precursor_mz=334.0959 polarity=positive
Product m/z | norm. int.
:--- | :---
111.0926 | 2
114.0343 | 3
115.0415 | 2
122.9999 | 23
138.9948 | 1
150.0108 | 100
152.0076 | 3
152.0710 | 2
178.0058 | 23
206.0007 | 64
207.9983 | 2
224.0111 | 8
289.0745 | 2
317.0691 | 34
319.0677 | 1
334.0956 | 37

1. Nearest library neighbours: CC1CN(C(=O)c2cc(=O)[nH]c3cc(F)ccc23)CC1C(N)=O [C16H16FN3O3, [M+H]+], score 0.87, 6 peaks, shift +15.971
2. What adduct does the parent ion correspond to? [M+H]+
3. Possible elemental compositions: C9H16ClN9OS (-0.2 ppm), C16H16ClN3O3 (+1.8 ppm), C14H15ClF3N3O (+9.2 ppm); 75 CHNOPSFCl formulas within 10 ppm
4. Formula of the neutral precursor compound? C16H16ClN3O3
5. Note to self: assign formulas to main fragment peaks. 317.0691 C16H14ClN2O3+, 206.0007 C10H5ClNO2+, 150.0108 C8H5ClN+
6. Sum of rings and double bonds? 10
7. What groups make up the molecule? amide; benzene ring; pyrrolidine; aryl chloride
8. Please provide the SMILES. N1(C(=O)c2coc(-c3ccccc3Cl)n2)CC(C)C(C(N)=O)C1
9. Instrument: Bruker timsTOF Pro 2
10. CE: stepped 20/40/60 eV
11. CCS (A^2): 175.5
